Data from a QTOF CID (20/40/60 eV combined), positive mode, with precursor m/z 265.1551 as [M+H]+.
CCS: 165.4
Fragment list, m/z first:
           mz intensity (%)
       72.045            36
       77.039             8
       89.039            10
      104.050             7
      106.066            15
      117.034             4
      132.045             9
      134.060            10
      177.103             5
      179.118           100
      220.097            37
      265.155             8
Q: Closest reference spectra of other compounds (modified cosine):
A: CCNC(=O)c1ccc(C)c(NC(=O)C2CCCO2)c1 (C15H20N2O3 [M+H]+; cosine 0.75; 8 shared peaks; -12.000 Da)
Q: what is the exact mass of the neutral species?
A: 264.1474
Q: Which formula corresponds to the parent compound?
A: C14H20N2O3
Q: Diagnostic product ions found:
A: 77.039 = phenyl
Q: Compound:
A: 5-(3-methoxypropanamido)-N,N,2-trimethylbenzamide
Q: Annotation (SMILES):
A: COCCC(=O)Nc1ccc(C)c(C(=O)N(C)C)c1
